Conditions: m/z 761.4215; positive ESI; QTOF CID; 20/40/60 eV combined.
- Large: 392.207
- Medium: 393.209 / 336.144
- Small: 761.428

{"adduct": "[2M+Na]+", "formula": "C20H27N5O2", "precursor_ion": "C40H54N10NaO4+", "fragments": "392.207 C20H27N5NaO2+; 336.144 C16H19N5NaO2+", "smiles": "CC1CCCCN1C(=O)c1ccc(NC(=O)c2cn(C(C)(C)C)nn2)cc1", "name": "1-tert-butyl-N-[4-(2-methylpiperidine-1-carbonyl)phenyl]-1H-1,2,3-triazole-4-carboxamide"}
